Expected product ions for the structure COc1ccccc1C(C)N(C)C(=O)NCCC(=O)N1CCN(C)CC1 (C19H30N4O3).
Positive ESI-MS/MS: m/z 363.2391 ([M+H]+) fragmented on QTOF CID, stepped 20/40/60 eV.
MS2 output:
intense: 105.0705 [C8H9+]	135.0810 [C9H11O+]	172.1450 [C8H18N3O+]	198.1242 [C9H16N3O2+]	229.1665 [C10H21N4O2+]. moderate: 77.0396 [C6H5+]	79.0552 [C6H7+]	101.1080 [C5H13N2+]	103.0549 [C8H7+]	155.0823 [C7H11N2O2+]	155.1186 [C8H15N2O+]. faint: 120.0576 [C6H6N3+]	129.0666 [C5H9N2O2+]	167.0823 [C8H11N2O2+]	263.1397 [C14H19N2O3+].
